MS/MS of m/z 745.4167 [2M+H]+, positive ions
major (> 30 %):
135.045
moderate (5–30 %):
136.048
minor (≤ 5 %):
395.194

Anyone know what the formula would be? C21H28N2O4. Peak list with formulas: 135.045 C8H7O2+. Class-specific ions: 135.045 = methylenedioxybenzyl or methoxybenzoyl. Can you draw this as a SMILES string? CN1CCC(C(=O)N(Cc2ccc3c(c2)OCO3)C2CCCCC2)CC1=O. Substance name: N-[(1,3-dioxaindan-5-yl)methyl]-N-cyclohexyl-1-methyl-2-oxopiperidine-4-carboxamide. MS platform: Bruker timsTOF Pro 2. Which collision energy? 60 eV. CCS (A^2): 268.3.
